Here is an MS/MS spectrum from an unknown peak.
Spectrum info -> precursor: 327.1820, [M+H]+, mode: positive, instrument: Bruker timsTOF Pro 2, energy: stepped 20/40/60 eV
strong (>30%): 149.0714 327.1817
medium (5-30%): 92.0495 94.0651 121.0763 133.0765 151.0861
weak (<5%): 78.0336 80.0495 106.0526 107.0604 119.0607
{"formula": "C18H22N4O2", "smiles": "CN(C)c1ccncc1C(=O)N1CCC(OCc2ccncc2)C1", "name": "N,N-dimethyl-3-{3-[(pyridin-4-yl)methoxy]pyrrolidine-1-carbonyl}pyridin-4-amine"}
